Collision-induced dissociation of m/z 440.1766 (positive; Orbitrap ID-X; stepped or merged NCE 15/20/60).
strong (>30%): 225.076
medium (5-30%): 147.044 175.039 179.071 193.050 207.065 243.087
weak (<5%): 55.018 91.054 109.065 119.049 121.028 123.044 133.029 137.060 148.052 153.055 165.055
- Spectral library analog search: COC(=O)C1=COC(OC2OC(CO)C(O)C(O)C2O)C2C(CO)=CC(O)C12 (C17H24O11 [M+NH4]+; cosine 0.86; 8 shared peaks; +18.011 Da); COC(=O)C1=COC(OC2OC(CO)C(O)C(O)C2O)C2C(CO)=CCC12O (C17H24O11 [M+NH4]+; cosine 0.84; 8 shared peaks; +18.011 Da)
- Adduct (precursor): [M+NH4]+
- Calculate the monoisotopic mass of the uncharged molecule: 422.1424
- Possible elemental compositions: C21H27ClN2O3S (-0.8 ppm), C17H26O12 (+0.8 ppm), C14H27FO13 (-1.9 ppm), C10H28FN8O3PS2 (-4.7 ppm); 102 CHNOPSFCl formulas within 5 ppm
- Formula: C17H26O12
- Which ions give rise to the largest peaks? 243.087 C11H15O6+, 225.076 C11H13O5+, 207.065 C11H11O4+, 193.050 C10H9O4+, 179.071 C10H11O3+, 175.039 C10H7O3+, 147.044 C9H7O2+, 121.028 C7H5O2+
- Class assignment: Prenol lipids / Terpene glycosides
- Classify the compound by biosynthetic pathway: Terpenoids / Monoterpenoids / Iridoids monoterpenoids
- Top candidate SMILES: COC(=O)C1=COC(OC2OC(CO)C(O)C(O)C2O)C2C1(O)CC(O)C2(C)O
- Title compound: Lamiide
- Taxa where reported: Phyla dulcis, Phlomis linearis and 18 more
